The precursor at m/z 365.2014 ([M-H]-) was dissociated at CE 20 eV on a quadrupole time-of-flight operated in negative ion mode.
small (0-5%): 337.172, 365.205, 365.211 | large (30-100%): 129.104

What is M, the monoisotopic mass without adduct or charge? 366.2089
Formula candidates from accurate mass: C18H30N4O2S (-0.7 ppm), C11H27FN10OS (+3.5 ppm), C18H27FN4O3 (+5.3 ppm), C17H31FO7 (+9.0 ppm); 39 CHNOPSFCl formulas within 10 ppm
Which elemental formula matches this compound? C18H30N4O2S
Resolved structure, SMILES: CCNC(=O)CN(CC)C(=O)NCC1CCCN(Cc2cccs2)C1
